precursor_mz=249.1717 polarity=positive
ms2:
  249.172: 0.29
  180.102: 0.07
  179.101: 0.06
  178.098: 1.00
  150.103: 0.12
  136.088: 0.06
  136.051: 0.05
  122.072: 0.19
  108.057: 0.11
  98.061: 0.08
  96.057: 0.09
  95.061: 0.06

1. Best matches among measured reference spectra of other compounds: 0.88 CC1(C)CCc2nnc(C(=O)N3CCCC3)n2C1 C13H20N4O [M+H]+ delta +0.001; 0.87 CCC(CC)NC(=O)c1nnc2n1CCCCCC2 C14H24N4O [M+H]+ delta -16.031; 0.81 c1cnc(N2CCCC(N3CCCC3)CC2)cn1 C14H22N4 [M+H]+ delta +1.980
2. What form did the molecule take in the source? [M+H]+
3. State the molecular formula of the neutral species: C13H20N4O
4. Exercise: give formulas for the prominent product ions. 180.102 C8H12N4O+; 178.098 C9H12N3O+; 150.103 C8H12N3+; 136.088 C7H10N3+; 122.072 C6H8N3+; 108.057 C5H6N3+; 98.061 C5H8NO+; 96.057 C4H6N3+
5. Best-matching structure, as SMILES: c1(C(=O)N2CCCC2)nnc2n1CCCCCC2
6. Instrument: Bruker timsTOF Pro 2
7. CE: 40 eV
8. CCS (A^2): 157.6
